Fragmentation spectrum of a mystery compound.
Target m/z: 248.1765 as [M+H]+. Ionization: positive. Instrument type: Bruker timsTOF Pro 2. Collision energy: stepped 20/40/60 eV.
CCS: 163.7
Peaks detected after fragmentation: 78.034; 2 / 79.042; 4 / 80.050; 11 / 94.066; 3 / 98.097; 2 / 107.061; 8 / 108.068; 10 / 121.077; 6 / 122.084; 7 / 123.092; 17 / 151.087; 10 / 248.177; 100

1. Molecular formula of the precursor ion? C14H22N3O+
2. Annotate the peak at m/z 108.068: C6H8N2+
3. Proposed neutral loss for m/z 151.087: C6H11N
4. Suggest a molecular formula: C14H21N3O
5. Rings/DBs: 6
6. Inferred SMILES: CN(C)c1cc(C(=O)N2CCCCCC2)ccn1
7. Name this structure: 4-(azepane-1-carbonyl)-N,N-dimethylpyridin-2-amine
